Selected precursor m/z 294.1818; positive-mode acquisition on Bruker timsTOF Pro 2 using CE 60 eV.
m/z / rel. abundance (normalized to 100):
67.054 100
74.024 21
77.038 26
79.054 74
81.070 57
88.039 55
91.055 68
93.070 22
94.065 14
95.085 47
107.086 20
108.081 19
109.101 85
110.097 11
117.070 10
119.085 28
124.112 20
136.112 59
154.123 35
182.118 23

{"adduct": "[M+H]+", "neutral_mass": "293.1739", "fragments": "136.112 C9H14N+; 109.101 C8H13+; 95.085 C7H11+; 91.055 C7H7+; 88.039 C3H6NO2+; 81.070 C6H9+; 79.054 C6H7+; 67.054 C5H7+", "formula": "C15H23N3O3", "smiles": "CCCc1noc(CN2C(C(=O)O)CC3CCCCC32)n1"}
